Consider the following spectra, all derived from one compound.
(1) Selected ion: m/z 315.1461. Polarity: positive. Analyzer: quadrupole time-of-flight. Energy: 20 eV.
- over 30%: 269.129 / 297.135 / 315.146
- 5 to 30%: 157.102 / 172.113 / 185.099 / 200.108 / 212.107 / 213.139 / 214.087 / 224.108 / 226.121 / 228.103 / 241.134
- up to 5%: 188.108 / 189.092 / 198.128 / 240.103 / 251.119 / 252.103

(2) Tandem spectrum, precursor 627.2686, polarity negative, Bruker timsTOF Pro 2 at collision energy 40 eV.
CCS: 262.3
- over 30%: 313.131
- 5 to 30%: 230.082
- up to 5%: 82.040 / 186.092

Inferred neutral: 314.1388 from 315.1461 as [M+H]+; 314.1379 from 627.2686 as [2M-H]-
Formula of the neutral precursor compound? C16H18N4O3. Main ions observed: from the [M+H]+ precursor, 297.135 C16H17N4O2+; 214.087 C13H12NO2+; 200.108 C13H14NO+; 172.113 C12H14N+; 157.102 C12H13+. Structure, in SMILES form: Cn1nncc1C(=O)NCC1CCCc2ccc(C(=O)O)cc21.
